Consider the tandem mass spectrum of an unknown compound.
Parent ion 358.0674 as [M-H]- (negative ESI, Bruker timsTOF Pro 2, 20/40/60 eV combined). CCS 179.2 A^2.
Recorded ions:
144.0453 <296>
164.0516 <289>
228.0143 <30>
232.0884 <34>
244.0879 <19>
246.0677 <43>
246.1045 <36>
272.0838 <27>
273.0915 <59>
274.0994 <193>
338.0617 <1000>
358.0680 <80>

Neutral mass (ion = [M-H]-): 358.0674 + 1.0073 = 359.0747 Da.
Of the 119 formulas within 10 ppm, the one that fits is C17H14FN3O3S (+1.9 ppm, RDBE 12).
Fragments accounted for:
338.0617 C17H12N3O3S-, loss of hydrogen fluoride (FH)
228.0143 C9H7FNO3S-, loss of C8H6N2
164.0516 C9H7FNO-, loss of C8H6N2O2S
144.0453 C9H6NO-, loss of C8H7FN2O2S
Parts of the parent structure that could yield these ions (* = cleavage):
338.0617 *c1cc2c(cc1S(=O)(=O)Nc1cccc3cc[nH]c13)CCC(=O)N2
228.0143 *S(=O)(=O)c1cc2c(cc1F)NC(=O)CC2
164.0516 *c1cc2c(cc1F)NC(=O)CC2
144.0453 *c1cc2c(cc1*)NC(=O)CC2
It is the C17H14FN3O3S compound drawn as c12cc(S(=O)(=O)Nc3cccc4cc[nH]c34)c(F)cc1NC(=O)CC2.
